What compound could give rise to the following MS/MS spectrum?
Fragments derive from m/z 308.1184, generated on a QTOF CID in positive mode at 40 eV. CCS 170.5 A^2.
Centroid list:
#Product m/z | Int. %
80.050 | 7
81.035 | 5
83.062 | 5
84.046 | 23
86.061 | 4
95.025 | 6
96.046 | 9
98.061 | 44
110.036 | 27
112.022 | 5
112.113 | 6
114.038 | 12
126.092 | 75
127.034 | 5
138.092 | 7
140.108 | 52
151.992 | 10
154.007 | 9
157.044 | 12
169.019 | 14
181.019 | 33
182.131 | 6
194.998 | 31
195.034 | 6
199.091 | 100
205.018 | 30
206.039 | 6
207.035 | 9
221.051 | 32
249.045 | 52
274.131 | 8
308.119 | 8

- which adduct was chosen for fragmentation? [M+H]+
- Assign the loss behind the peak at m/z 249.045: C3H9N
- Elemental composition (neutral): C13H17N5O2S
- What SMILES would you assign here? CCCN1CC(CNc2nnc(-c3ccon3)s2)CC1=O
